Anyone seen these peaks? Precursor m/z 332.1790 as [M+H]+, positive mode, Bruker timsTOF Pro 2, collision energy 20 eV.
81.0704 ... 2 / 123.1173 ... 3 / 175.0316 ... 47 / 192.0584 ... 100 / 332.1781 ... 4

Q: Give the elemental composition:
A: C15H23F2N3O3
Q: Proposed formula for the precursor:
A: C15H24F2N3O3+
Q: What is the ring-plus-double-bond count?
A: 5
Q: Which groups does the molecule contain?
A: amide; alcohol; pyrazole
Q: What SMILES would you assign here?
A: Cn1nc(C(=O)NC(C)(CO)C2CCCCC2)cc1OC(F)F
Q: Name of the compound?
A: N-(2-cyclohexyl-1-hydroxypropan-2-yl)-5-(difluoromethoxy)-1-methyl-1H-pyrazole-3-carboxamide
